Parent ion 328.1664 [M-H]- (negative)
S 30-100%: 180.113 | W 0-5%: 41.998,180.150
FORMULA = C18H23N3O3
FRAGMENTS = 180.113 C9H14N3O-
SMILES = CC(C)(C)n1ncc(C(=O)NCC(C(=O)O)c2ccccc2)c1C
INSTRUMENT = Orbitrap ID-X
COLLISION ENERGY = NCE 20%
